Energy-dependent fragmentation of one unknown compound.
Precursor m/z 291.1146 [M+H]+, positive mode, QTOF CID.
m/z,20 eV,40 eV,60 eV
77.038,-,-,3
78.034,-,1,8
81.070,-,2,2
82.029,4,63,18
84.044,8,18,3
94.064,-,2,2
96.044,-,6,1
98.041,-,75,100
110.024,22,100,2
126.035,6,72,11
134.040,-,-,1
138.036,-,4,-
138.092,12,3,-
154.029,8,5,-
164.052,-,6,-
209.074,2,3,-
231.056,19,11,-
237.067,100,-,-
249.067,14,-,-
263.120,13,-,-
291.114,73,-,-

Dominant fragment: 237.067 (C11H10FN2O3+) at low energy, 98.041 (C5H5FN+) at high energy.
{"fragments": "263.120 C14H16FN2O2+; 249.067 C12H10FN2O3+; 237.067 C11H10FN2O3+; 231.056 C12H8FN2O2+; 126.035 C6H5FNO+; 110.024 C5H4NO2+; 98.041 C5H5FN+; 84.044 C4H6NO+", "formula": "C15H15FN2O3", "smiles": "Cc1cc(C(=O)Nc2ccc(F)cc2OCC2CC2)on1"}
